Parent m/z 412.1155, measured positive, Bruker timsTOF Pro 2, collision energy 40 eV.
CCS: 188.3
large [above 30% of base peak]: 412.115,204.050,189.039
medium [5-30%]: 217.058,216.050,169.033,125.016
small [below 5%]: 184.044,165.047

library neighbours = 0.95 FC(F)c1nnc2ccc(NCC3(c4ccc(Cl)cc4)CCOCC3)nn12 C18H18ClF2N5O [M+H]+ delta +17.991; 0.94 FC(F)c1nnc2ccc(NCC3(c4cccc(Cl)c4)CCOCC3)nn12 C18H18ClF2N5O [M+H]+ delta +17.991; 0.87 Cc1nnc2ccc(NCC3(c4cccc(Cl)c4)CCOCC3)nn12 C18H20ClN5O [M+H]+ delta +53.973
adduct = [M+H]+
formula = C18H17ClF3N5O
fragments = 189.039 C6H4F3N4+
smiles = FC(F)(F)c1nnc2ccc(NCC3(c4cccc(Cl)c4)CCOCC3)nn12
